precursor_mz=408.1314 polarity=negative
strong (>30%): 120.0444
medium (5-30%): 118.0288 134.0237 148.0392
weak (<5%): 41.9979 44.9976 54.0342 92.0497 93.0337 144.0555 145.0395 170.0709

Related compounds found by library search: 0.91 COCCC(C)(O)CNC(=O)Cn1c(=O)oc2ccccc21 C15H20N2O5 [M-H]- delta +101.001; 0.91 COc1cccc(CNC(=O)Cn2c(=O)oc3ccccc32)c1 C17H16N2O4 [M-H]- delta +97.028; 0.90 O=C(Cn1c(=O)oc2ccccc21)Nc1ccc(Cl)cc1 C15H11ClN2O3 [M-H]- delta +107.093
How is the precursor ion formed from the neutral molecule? [M+HCOO]-
Elemental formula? C19H17N5O3
Annotated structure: Cn1nc(-c2cccnc2)cc1CNC(=O)Cn1c(=O)oc2ccccc21
Instrument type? Orbitrap ID-X
Which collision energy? 60% (normalized)
